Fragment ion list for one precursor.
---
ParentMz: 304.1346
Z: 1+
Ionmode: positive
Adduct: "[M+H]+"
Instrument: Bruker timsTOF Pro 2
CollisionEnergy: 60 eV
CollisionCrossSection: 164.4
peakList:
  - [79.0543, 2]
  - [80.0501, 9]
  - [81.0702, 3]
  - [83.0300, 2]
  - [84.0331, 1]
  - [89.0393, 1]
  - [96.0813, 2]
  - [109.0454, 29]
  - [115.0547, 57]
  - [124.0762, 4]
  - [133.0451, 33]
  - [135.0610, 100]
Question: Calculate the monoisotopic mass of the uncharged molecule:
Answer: 303.1271
Question: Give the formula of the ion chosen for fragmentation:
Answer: C17H19FNO3+
Question: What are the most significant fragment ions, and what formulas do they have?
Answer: 135.0610 C9H8F+; 133.0451 C9H6F+; 115.0547 C9H7+
Question: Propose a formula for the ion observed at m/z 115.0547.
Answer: C9H7+
Question: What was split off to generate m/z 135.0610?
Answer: C8H11NO3
Question: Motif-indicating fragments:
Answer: 109.0454 = fluorobenzyl
Question: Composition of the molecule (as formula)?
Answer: C17H18FNO3
Question: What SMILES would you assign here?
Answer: O=C(O)C1CC2CCC1N2C(=O)C1CCc2cc(F)ccc21
Question: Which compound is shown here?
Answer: 7-(5-fluoro-2,3-dihydro-1H-indene-1-carbonyl)-7-azabicyclo[2.2.1]heptane-2-carboxylic acid
